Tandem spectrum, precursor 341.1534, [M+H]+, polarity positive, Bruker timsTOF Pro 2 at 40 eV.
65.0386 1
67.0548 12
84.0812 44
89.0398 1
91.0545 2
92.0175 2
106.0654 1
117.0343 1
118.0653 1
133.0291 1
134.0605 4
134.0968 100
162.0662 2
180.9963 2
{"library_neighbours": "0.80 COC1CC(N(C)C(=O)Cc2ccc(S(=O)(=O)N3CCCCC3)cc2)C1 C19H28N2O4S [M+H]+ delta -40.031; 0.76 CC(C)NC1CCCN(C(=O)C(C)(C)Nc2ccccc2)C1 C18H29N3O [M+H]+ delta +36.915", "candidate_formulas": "C14H18F2N6O2 (+0.6 ppm), C16H24N2O4S (+1.3 ppm), C21H21FO3 (-4.0 ppm); 58 CHNOPSFCl formulas within 10 ppm", "formula": "C16H24N2O4S", "fragments": "134.0968 C9H12N+, 134.0605 C8H8NO+, 84.0812 C5H10N+, 67.0548 C5H7+", "name": "2-[4-(dimethylsulfamoyl)phenyl]-N-[(1R,2S)-2-(methoxymethyl)cyclobutyl]acetamide", "smiles": "COCC1CCC1NC(=O)Cc1ccc(S(=O)(=O)N(C)C)cc1"}
